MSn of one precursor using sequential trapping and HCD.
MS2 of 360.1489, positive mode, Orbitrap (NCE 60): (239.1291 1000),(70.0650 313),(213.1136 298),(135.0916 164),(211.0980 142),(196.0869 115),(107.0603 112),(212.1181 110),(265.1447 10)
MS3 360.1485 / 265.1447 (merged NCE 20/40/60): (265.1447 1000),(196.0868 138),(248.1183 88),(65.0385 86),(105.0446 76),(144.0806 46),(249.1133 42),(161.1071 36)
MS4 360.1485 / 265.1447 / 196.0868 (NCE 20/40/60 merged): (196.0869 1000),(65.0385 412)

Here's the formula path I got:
C17H22N5O2S+, minus CH5NO2S gives C16H17N4+, minus C4H7N gives C12H10N3+
Question: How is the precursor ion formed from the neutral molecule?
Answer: [M+H]+
Question: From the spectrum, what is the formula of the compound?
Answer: C17H21N5O2S
Question: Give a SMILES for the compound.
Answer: CS(=O)(=O)NC1CC(Nc2nc(-c3cccnc3)nc3c2CCC3)C1
